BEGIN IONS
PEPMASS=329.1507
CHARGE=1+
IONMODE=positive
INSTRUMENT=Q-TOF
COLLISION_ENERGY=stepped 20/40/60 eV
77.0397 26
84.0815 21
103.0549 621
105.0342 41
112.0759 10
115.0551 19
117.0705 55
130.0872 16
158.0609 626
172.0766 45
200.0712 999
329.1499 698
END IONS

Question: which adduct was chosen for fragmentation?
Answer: [M+H]+
Question: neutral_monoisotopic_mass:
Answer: 328.1423
Question: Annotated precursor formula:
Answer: C18H21N2O4+
Question: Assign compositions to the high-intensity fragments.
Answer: 200.0712 C12H10NO2+, 172.0766 C11H10NO+, 158.0609 C10H8NO+, 105.0342 C7H5O+
Question: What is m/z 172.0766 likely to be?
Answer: C11H10NO+
Question: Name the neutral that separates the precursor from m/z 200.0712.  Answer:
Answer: C6H11NO2
Question: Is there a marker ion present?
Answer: 77.0397 = phenyl
Question: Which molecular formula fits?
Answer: C18H20N2O4
Question: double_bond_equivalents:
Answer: 10
Question: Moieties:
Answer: carboxylic acid, amide, benzene ring, pyrrolidine
Question: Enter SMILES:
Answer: N1(C(=O)CCc2ncc(-c3ccccc3)o2)CCC(C)(C(=O)O)C1
